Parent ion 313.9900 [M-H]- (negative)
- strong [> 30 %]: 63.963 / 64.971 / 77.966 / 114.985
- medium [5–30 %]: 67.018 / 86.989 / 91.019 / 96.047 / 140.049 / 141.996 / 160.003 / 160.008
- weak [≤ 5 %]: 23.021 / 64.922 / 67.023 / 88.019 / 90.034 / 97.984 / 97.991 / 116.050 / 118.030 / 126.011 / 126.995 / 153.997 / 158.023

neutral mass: 314.9968
candidate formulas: C10H4ClF2N5O3 (+0.6 ppm), C12H10ClNO5S (+1.4 ppm), C7H11Cl2N5O3S (+4.2 ppm), C11H7F2N3O2S2 (+7.9 ppm), C10H9ClF3NO3S (+9.2 ppm); 75 CHNOPSFCl formulas within 10 ppm
formula: C12H10ClNO5S
fragments: 160.008 C5H6NO3S-, 141.996 C5H4NO2S-, 77.966 NO2S-, 64.971 HO2S-, 63.963 O2S-
name: 4-chloro-3-{[(furan-2-yl)methyl]sulfamoyl}benzoic acid
smiles: O=C(O)c1ccc(Cl)c(S(=O)(=O)NCc2ccco2)c1
instrument: Bruker timsTOF Pro 2
collision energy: 60 eV
ccs: 163.4
